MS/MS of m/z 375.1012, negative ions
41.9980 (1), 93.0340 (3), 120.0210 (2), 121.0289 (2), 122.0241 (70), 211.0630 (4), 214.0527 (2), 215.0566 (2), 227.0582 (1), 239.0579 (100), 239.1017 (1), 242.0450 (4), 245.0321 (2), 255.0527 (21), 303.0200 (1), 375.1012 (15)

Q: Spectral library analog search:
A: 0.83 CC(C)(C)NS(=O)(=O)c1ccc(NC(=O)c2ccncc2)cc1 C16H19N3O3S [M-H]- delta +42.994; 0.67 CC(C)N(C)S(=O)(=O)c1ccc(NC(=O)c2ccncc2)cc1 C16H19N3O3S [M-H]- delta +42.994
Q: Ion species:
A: [M-H]-
Q: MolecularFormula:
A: C18H20N2O5S
Q: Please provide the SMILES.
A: CCN(CC)S(=O)(=O)c1ccc(NC(=O)c2ccc3c(c2)OCO3)cc1
Q: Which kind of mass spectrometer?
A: Orbitrap ID-X
Q: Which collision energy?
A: NCE 45
